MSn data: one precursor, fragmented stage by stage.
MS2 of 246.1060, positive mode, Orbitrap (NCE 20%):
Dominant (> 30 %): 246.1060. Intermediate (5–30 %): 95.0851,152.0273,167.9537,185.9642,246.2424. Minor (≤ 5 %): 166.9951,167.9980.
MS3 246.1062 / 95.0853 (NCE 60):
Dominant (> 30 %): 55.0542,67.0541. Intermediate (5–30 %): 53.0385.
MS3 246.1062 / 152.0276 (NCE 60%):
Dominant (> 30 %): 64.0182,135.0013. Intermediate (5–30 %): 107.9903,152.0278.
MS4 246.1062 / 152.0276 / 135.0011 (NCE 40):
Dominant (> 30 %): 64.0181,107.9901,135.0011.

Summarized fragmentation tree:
C13H16N3S+, minus C6H5N3S gives C7H11+
C13H16N3S+, minus C7H10 gives C6H6N3S+, minus H3N gives C6H3N2S+
- Ion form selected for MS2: [M+H-H2O]+
- Give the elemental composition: C13H17N3OS
- Structure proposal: OC1(CNc2ncnc3sccc23)CCCCC1
